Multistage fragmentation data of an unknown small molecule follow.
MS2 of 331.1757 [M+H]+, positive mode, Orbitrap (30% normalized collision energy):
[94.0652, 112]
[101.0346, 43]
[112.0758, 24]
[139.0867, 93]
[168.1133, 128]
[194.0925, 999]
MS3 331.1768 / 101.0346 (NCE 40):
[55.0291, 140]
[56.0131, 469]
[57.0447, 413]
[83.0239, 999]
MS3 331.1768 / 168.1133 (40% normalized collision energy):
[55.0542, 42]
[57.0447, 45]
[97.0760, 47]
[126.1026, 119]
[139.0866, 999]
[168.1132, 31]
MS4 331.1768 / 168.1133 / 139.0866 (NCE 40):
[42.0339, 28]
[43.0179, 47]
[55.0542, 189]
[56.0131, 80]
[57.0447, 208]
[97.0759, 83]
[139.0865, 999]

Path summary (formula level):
C17H23N4O3+, minus C9H9NO2 gives C8H14N3O+, minus CH3N gives C7H11N2O+
- Candidate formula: C17H22N4O3
- Molecular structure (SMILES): CCOc1ccc(NC(=O)N2CCCC(c3nnc(C)o3)C2)cc1
